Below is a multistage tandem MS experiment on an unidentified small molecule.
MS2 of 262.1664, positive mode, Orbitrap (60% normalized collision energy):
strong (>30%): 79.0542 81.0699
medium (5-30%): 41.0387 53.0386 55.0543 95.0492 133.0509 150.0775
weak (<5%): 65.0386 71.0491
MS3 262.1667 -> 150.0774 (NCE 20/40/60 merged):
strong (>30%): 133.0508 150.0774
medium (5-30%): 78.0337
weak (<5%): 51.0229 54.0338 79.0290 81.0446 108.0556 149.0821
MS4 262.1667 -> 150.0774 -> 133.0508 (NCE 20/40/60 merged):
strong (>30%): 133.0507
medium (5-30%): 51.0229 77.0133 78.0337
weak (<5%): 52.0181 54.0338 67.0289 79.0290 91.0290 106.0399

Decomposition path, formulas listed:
C13H20N5O+ -(C7H12O)-> C6H8N5+ -(H3N)-> C6H5N4+
What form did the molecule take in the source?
[M+H]+
Predicted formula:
C13H19N5O
Structure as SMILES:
Cn1ncc2c(NC3CC(OC)C3(C)C)ncnc21
